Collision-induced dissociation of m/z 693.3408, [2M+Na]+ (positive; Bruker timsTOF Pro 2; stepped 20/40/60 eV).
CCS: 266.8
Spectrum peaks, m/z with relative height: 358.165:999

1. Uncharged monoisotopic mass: 335.1746
2. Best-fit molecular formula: C19H21N5O
3. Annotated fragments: 358.165 C19H21N5NaO+
